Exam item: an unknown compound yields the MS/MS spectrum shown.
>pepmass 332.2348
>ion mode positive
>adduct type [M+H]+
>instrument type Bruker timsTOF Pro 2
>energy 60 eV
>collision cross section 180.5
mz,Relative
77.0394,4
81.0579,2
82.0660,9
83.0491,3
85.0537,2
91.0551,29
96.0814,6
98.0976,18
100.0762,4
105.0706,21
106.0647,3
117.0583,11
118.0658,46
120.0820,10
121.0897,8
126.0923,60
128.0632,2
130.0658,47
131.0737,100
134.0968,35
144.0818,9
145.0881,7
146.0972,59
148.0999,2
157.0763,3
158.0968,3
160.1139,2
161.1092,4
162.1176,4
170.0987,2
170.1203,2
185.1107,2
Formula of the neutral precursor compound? C19H29N3O2
Best-matching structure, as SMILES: CN1CCN(C(=O)CCCCN2CCOCC2)Cc2ccccc21
Which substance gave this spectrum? 1-(1-methyl-2,3,4,5-tetrahydro-1H-1,4-benzodiazepin-4-yl)-5-(morpholin-4-yl)pentan-1-one
